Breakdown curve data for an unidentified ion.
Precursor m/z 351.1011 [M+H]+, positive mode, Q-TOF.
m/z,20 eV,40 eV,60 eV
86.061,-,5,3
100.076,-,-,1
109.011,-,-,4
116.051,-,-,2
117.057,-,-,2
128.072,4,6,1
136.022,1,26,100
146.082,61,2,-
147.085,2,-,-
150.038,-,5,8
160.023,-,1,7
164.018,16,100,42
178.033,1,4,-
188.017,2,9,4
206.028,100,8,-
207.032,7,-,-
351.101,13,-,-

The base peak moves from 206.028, C10H8NO2S+, at the lowest energy to 136.022, C7H6NS+, at the highest.
Top-ranked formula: C16H18N2O5S
Structure, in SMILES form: C1COC(CC(=O)O)CN1C(=O)CC1Sc2ccccc2NC1=O
Best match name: 2-{4-[2-(3-oxo-3,4-dihydro-2H-1,4-benzothiazin-2-yl)acetyl]morpholin-2-yl}acetic acid
